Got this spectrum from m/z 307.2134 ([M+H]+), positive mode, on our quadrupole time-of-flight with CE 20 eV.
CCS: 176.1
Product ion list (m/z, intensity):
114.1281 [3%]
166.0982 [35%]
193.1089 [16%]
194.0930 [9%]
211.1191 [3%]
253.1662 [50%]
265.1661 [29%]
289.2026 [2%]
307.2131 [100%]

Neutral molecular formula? C16H26N4O2
Propose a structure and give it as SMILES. CC(C)N(C(=O)Cn1nc2n(c1=O)CCCCC2)C1CCC1
Proper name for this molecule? N-cyclobutyl-2-{3-oxo-2H,3H,5H,6H,7H,8H,9H-[1,2,4]triazolo[4,3-a]azepin-2-yl}-N-(propan-2-yl)acetamide
